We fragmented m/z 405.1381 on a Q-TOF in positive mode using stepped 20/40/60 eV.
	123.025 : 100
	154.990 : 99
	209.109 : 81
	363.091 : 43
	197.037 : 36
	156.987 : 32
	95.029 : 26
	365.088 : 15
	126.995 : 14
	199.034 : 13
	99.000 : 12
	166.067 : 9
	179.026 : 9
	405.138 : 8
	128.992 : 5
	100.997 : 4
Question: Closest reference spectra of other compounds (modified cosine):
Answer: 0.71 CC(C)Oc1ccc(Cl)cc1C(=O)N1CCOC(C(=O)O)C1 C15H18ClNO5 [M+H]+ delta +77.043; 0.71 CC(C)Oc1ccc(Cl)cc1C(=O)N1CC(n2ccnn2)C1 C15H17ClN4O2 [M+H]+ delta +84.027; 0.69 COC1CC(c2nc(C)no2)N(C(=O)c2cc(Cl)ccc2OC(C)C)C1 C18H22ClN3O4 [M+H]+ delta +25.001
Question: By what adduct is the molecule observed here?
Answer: [M+H]+
Question: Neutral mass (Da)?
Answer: 404.1303
Question: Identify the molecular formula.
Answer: C21H22ClFN2O3
Question: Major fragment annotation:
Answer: 363.091 C18H17ClFN2O3+, 123.025 C7H4FO+, 95.029 C6H4F+
Question: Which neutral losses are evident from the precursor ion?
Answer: C3H6 (propene) to 363.091
Question: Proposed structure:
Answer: C(C)(C)Oc1ccc(Cl)cc1C(=O)N1CCN(C(=O)c2cccc(F)c2)CC1
